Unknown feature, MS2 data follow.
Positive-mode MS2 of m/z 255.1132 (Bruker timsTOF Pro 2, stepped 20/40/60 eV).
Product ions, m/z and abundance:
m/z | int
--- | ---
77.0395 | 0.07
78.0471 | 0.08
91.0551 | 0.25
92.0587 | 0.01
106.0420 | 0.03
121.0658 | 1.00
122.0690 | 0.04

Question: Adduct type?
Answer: [M+H]+
Question: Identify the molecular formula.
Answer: C15H14N2O2
Question: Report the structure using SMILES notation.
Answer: COc1cccc(Cn2ccc(C)c(C#N)c2=O)c1
